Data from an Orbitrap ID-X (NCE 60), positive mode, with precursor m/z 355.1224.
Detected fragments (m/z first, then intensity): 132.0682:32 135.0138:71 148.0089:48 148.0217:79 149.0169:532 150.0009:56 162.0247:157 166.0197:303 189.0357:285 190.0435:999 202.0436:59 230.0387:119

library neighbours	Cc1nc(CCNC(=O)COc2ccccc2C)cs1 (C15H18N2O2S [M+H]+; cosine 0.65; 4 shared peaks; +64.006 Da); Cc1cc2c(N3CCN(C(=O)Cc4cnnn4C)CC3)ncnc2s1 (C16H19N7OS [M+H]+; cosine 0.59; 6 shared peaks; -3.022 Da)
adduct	[M+H]+
formula	C18H18N4O2S
fragments	230.0387 C11H8N3OS+, 202.0436 C10H8N3S+, 190.0435 C9H8N3S+
smiles	Cc1ccccc1OCc1nnc(SCC(N)=O)n1-c1ccccc1
name	A2ti-2
